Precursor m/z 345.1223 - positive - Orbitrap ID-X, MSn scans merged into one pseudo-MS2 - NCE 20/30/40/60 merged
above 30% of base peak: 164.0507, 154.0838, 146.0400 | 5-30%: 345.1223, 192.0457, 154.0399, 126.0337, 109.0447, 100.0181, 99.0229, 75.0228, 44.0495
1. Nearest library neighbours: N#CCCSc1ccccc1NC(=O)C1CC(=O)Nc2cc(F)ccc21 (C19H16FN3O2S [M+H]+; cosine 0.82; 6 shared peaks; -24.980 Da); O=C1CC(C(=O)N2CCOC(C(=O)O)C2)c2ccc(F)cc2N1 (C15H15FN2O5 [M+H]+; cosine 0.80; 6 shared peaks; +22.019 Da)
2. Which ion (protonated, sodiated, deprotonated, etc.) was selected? [M+H]+
3. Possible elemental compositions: C12H22ClFN2O6 (-0.1 ppm), C16H16F4N2O2 (+0.7 ppm), C15H21ClN2O5 (+3.3 ppm); 41 CHNOPSFCl formulas within 5 ppm
4. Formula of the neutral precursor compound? C16H16F4N2O2
5. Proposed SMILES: O=C1Nc2ccc(F)cc2C1CC(=O)N1CCCC(C(F)(F)F)C1
